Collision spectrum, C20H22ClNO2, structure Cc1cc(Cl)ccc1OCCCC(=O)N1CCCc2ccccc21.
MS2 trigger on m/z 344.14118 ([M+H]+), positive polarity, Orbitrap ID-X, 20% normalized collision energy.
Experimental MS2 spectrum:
**major (>30%)** 202.12269
**moderate (5-30%)** 134.09624, 211.05222, 344.14160
**minor (<5%)** 193.04148
